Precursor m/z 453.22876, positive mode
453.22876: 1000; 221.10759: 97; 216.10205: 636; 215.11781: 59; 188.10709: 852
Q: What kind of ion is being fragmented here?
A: [M+H]+
Q: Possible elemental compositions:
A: C28H28N4O2 (+0.6 ppm), C19H37ClN4O4S (-2.0 ppm), C18H34F5N2O3P (-2.7 ppm), C19H33F5O6 (+3.9 ppm), C20H32F4N4OS (-4.0 ppm); 77 CHNOPSFCl formulas within 5 ppm
Q: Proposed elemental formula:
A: C28H28N4O2
Q: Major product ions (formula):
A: 221.10759 C15H13N2+; 216.10205 C13H14NO2+; 215.11781 C13H15N2O+; 188.10709 C12H14NO+
Q: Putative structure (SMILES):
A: CC(C)C(C(=O)NC(Cc1ccccc1)c1nc2ccccc2[nH]1)N1Cc2ccccc2C1=O
Q: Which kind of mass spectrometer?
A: Orbitrap ID-X
Q: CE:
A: 20% (normalized)
